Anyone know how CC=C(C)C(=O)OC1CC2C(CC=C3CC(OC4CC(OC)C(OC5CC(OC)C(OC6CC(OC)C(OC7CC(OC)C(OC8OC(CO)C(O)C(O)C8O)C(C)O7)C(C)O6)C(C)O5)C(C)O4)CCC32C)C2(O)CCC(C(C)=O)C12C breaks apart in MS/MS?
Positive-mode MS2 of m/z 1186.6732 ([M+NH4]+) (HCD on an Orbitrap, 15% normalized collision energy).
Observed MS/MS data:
95.049 49 C6H7O+
97.065 96 C6H9O+
113.060 99 C6H9O2+
145.086 79
161.081 11
162.112 10
189.075 12 C8H13O5+
207.101 17
225.112 100
239.128 20
275.113 49 C12H19O7+
289.165 27
295.206 30
306.192 16
313.217 37 C21H29O2+
413.269 21 C26H37O4+
